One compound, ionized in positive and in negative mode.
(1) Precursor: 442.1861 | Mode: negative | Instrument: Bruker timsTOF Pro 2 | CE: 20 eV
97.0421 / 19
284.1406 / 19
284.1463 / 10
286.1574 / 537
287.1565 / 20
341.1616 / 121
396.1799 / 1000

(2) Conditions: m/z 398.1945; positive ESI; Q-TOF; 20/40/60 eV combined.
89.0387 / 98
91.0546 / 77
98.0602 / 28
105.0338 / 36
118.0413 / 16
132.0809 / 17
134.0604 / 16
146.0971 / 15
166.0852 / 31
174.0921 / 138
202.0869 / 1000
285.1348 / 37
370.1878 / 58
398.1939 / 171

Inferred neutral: 397.1879 from 442.1861 as [M+HCOO]-, 397.1872 from 398.1945 as [M+H]+
Q: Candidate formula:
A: C19H23N7O3
Q: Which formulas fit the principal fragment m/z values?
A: from the [M+HCOO]- precursor, 396.1799 C19H22N7O3-; 286.1574 C16H20N3O2-
Q: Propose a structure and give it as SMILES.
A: O=C(Cn1cnnn1)N1CCN(C(=O)c2ccc(CN3CCCC3=O)cc2)CC1
